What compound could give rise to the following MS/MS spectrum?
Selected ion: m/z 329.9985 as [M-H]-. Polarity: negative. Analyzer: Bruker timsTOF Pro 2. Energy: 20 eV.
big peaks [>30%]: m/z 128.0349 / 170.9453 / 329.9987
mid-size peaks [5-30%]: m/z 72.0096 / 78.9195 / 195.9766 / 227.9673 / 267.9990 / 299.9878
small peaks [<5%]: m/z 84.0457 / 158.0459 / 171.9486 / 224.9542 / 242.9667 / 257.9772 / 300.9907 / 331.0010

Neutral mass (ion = [M-H]-): 329.9985 + 1.0073 = 331.0058 Da.
Allowing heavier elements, C12H14BrNO5 fits at +0.7 ppm (RDBE 6).
Going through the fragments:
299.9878 C11H11BrNO4-, loss of formaldehyde (CH2O)
267.9990 C11H11BrNO2-, loss of CH2O3
227.9673 C8H7BrNO2-, loss of C4H6O3
224.9542 C9H6BrO2-, loss of C3H7NO3
195.9766 C8H7BrN-, loss of C4H6O5
170.9453 C6H4BrO-, loss of C6H9NO4
128.0349 C5H6NO3-, loss of C7H7BrO2
78.9195 Br-, loss of C12H13NO5; bromide
72.0096 C2H2NO2-, loss of C10H11BrO3
It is 2-[2-(2-bromophenoxy)propanamido]-3-hydroxypropanoic acid, C12H14BrNO5; SMILES string CC(Oc1ccccc1Br)C(=O)NC(CO)C(=O)O.
